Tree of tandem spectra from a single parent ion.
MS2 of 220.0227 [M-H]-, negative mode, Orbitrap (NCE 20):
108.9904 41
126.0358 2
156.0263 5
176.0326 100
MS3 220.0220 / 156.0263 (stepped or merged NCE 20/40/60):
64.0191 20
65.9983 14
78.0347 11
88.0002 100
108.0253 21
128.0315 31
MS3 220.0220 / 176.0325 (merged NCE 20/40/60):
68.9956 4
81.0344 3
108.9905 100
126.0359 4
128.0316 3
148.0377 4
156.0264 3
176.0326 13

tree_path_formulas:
C8H5F3NO3-, minus CHFO2 gives C7H4F2NO-
C8H5F3NO3-, minus CO2 gives C7H5F3NO-
FORMULA	C8H6F3NO3
SMILES	O=C(O)c1oc(C2CC2)nc1C(F)(F)F
